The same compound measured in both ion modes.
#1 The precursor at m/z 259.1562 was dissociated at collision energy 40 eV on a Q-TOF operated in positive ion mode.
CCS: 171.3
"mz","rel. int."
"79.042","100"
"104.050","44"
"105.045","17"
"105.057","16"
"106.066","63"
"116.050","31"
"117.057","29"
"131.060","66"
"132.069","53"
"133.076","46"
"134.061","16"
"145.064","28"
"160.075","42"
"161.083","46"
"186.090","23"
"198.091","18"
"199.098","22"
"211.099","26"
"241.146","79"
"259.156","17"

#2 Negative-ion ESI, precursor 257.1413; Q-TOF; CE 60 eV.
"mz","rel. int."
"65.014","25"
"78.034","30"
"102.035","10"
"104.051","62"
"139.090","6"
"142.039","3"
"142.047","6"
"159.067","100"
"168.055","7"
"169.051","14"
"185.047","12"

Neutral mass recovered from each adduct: 258.1489 from 259.1562 as [M+H]+, 258.1486 from 257.1413 as [M-H]-.
Top-ranked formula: C14H18N4O. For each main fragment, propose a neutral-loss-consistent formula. from the [M+H]+ precursor, 241.146 C14H17N4+, 211.099 C12H11N4+, 199.098 C11H11N4+, 161.083 C8H9N4+, 79.042 C5H5N+. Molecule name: 4-methyl-N-[3-(pyridin-4-yl)-1H-pyrazol-5-yl]pentanamide. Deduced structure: CC(C)CCC(=O)Nc1cc(-c2ccncc2)n[nH]1.
